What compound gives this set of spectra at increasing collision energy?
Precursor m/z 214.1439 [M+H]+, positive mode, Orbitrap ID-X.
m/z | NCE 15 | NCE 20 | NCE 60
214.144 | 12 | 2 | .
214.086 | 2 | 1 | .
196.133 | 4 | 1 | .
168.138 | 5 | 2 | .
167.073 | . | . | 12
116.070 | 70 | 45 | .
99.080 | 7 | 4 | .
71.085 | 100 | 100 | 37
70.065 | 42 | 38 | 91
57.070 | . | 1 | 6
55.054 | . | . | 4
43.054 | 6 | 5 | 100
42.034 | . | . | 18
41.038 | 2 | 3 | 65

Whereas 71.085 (C5H11+) is the most intense fragment under gentle conditions, 43.054 (C3H7+) prevails under harsh ones.
{"formula": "C11H19NO3", "smiles": "CC(C)C(C)C(=O)NC1(C(=O)O)CCC1"}
